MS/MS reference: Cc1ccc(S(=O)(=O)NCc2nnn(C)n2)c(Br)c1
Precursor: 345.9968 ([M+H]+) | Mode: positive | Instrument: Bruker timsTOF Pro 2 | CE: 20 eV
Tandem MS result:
No.	m/z	интенсивность %
1	232.927	100
2	345.998	65
3	176.025	45
4	168.966	28
5	327.987	14
6	69.046	13
7	196.971	12
8	184.960	8
9	108.058	3
Collision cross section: 165.1
